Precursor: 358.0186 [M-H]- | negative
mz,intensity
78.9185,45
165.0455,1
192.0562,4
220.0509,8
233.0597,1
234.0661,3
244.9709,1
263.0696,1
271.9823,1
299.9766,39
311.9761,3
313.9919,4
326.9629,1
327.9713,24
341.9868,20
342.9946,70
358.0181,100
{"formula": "C16H14BrN3O2", "fragments": "342.9946 C15H10BrN3O2-; 341.9868 C15H9BrN3O2-; 327.9713 C14H7BrN3O2-; 313.9919 C14H9BrN3O-; 299.9766 C13H7BrN3O-; 234.0661 C14H8N3O-; 78.9185 Br-", "smiles": "COc1cc2ncnc(Nc3cccc(Br)c3)c2cc1OC", "instrument": "Orbitrap ID-X, MSn scans merged into one pseudo-MS2", "collision_energy": "stepped or merged NCE 20/30/40/60"}
